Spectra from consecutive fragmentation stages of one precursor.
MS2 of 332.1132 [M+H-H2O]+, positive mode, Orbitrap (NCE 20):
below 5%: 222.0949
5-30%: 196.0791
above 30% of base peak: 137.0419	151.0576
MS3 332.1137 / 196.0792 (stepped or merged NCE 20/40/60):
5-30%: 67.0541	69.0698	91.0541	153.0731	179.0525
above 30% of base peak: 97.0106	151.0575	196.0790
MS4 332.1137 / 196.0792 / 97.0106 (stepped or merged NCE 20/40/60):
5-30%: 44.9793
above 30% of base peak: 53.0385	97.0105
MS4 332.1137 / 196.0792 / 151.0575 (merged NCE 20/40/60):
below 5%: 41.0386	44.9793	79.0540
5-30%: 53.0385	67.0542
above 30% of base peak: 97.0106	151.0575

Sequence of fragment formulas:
C18H22NOS2+, minus C8H8S gives C10H14NOS+, minus C5H9NO gives C5H5S+
C18H22NOS2+, minus C8H8S gives C10H14NOS+, minus CH3NO gives C9H11S+
What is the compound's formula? C18H23NO2S2
Best-matching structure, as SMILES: CC(O)c1ccc(CCNC(=O)C2(c3cccs3)CCCC2)s1
